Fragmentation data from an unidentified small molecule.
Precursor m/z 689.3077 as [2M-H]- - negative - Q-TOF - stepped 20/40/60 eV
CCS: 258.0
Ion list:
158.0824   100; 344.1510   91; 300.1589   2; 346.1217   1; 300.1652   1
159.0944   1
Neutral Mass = 345.1576
Fragments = 344.1510 C19H22NO5-; 158.0824 C7H12NO3-
Formula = C19H23NO5
Smiles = Cc1cc2occ(CC(=O)N(CC(=O)O)C3CCOCC3)c2cc1C
Name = 2-[2-(5,6-dimethyl-1-benzofuran-3-yl)-N-(oxan-4-yl)acetamido]acetic acid
